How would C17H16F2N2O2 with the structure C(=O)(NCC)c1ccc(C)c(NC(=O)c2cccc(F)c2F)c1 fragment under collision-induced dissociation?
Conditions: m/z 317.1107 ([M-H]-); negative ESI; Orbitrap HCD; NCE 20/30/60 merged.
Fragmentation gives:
41.9981 19 CNO-
73.0079 3 C6H-
93.0141 26 C6H2F-
106.0660 17 C7H8N-
113.0205 33 C6H3F2-
132.0453 18 C8H6NO-
203.0823 100 C11H11N2O2-
317.1104 20 C17H15F2N2O2-
